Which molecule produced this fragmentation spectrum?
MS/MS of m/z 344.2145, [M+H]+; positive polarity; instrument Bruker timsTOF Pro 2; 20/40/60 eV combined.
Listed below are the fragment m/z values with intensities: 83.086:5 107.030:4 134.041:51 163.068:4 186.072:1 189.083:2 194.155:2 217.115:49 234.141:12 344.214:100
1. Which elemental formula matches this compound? C20H26FN3O
2. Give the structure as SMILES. N#Cc1cc(F)ccc1CN1CCC(NC(=O)CC2CCCC2)CC1
